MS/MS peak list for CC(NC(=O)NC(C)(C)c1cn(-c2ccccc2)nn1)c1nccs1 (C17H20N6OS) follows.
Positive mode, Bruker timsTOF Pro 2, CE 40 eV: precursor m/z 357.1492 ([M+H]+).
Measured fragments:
158.097/1000
104.050/910
112.022/831 C5H6NS+
143.074/782
77.039/201 C6H5+
129.049/119 C5H9N2S+
157.089/95
186.103/73 C11H12N3+
86.007/64 C3H4NS+
117.060/59
125.072/45 C6H9N2O+
115.055/43
CCS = 186.7
